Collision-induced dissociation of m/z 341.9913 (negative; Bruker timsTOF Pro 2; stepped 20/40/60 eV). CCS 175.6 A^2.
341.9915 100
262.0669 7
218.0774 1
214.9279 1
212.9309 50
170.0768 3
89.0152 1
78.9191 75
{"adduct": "[M-H]-", "formula": "C12H14BrN3O2S", "precursor_ion": "C12H13BrN3O2S-", "fragments": "262.0669 C12H12N3O2S-; 170.0768 C7H12N3S-; 78.9191 Br-", "neutral_losses": "BrH (hydrogen bromide) to 262.0669", "rdbe": "7", "smiles": "CCC(CC)c1nnc(NC(=O)c2ccc(Br)o2)s1"}
